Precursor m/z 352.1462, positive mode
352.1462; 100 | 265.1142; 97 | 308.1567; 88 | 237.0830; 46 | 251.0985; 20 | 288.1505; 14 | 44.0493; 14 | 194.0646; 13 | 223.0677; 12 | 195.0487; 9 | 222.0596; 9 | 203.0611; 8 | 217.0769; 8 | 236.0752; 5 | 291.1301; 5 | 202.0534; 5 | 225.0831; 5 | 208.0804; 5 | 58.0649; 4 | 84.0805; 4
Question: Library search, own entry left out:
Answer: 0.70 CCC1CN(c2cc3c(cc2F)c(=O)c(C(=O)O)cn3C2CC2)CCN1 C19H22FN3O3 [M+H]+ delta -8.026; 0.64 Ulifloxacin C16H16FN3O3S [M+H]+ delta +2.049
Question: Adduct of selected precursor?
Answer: [M+H]+
Question: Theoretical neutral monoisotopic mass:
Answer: 351.1394
Question: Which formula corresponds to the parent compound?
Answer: C17H19F2N3O3
Question: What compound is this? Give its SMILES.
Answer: c12c(F)c(N3CCNC(C)C3)c(F)cc1c(=O)c(C(=O)O)cn2CC
Question: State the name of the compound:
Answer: lomefloxacin
Question: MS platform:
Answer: Orbitrap ID-X
Question: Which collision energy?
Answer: merged NCE 20/30/60
